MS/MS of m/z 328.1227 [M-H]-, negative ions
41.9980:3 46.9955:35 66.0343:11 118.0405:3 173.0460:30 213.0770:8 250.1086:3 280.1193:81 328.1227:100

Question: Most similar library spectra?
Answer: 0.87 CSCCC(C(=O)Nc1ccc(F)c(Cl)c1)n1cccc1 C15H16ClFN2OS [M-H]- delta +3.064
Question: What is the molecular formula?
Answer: C16H19N5OS
Question: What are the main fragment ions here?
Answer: 280.1193 C15H14N5O-; 173.0460 C8H5N4O-; 46.9955 CH3S-
Question: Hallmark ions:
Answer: 41.9980 = cyanate
Question: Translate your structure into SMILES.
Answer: CSCCC(C(=O)NCc1nnc2ccccn12)n1cccc1
Question: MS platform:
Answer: Orbitrap ID-X
Question: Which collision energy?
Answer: 20% (normalized)
